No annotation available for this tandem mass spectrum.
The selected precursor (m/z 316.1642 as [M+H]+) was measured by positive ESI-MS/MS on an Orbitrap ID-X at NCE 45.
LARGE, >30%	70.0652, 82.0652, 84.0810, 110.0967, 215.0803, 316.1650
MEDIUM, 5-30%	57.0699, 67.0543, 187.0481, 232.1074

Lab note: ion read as [M+H]+, so M = 316.1642 - 1.0073 = 315.1569 Da.
Formula: C15H20F3N3O, +3.4 ppm, RDBE 6 (one of 17 candidates at 5 ppm).
The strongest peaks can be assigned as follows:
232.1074 C10H13F3N3+, loss of C5H8O
215.0803 C10H10F3N2+, loss of C5H11NO
110.0967 C7H12N+, loss of C8H9F3N2O
84.0810 C5H10N+, loss of C10H11F3N2O
82.0652 C5H8N+, loss of C10H13F3N2O
70.0652 C4H8N+, loss of C11H13F3N2O; pyrrolinium (proline/pyrrolidine immonium)
67.0543 C5H7+, loss of C10H14F3N3O
Compound: C1COCCC1N1CCC(Nc2cc(C(F)(F)F)ccn2)C1; Formula: C15H20F3N3O
